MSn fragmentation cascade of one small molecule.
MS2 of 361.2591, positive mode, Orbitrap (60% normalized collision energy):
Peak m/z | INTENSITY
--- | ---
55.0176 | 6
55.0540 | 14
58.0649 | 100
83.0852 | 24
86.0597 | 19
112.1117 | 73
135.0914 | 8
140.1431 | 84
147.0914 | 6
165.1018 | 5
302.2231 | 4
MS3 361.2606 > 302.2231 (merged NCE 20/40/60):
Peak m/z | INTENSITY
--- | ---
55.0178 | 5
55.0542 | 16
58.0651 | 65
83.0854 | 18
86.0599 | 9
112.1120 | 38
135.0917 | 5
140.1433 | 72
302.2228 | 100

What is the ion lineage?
C20H33N4O2+ -(C2H5NO)-> C18H28N3O+
Adduct	[M+H]+
Formula	C20H32N4O2
Smiles	CC(C(=O)N(C)C1CCCCC1)n1cnc2c1CCNC21CCOCC1
